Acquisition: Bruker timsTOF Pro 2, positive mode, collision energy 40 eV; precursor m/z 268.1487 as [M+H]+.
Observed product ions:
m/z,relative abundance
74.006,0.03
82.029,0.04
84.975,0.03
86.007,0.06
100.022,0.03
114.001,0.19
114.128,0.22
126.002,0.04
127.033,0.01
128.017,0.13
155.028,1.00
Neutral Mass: 267.1405
Precursor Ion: C13H22N3OS+
Fragments: 155.028 C6H7N2OS+; 128.017 C5H6NOS+; 126.002 C5H4NOS+; 114.128 C7H16N+; 82.029 C4H4NO+
Formula: C13H21N3OS
Rdbe: 5
Groups: amide, aniline nitrogen
Smiles: CNc1snc(C)c1C(=O)N1CCCC(C)CC1
